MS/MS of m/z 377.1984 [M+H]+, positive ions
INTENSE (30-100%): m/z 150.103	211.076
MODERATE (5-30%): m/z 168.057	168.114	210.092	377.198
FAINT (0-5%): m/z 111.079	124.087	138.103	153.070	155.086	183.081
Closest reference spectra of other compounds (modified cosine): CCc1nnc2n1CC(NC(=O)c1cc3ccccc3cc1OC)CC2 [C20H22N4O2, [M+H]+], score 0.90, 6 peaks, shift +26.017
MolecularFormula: C22H24N4O2
Suggested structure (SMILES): CCc1nc2n(n1)CC(NC(=O)c1ccc(OC)c(-c3ccccc3)c1)CC2
What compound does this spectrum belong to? N-{2-ethyl-5H,6H,7H,8H-[1,2,4]triazolo[1,5-a]pyridin-6-yl}-6-methoxy-[1,1'-biphenyl]-3-carboxamide
Instrument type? Bruker timsTOF Pro 2
Collision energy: 40 eV
CCS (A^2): 204.1
